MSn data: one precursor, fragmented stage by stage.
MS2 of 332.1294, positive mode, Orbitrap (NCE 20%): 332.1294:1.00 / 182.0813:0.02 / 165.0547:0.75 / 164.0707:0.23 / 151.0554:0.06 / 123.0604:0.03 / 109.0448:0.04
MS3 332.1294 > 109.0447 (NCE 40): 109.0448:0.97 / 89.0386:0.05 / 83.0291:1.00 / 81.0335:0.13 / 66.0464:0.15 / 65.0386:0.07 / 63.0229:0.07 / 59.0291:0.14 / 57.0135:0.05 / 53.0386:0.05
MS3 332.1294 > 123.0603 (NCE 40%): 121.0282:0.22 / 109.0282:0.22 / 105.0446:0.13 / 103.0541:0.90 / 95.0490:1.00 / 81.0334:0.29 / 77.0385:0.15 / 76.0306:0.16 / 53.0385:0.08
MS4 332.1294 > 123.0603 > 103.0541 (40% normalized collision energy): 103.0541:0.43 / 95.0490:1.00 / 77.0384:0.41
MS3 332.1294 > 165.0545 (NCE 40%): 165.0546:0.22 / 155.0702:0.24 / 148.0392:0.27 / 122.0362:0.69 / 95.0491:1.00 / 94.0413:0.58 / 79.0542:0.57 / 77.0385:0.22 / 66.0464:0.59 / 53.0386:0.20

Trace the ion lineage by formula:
C18H19FNO4+ -(C11H13NO4)-> C7H6F+
C18H19FNO4+ -(C10H11NO4)-> C8H8F+ -(FH)-> C8H7+
C18H19FNO4+ -(C9H10FNO)-> C9H9O3+
Ion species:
[M+H]+
Which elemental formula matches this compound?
C18H18FNO4
Proposed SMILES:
COc1ccc(C(=O)NC2(c3ccccc3F)COC2)cc1OC
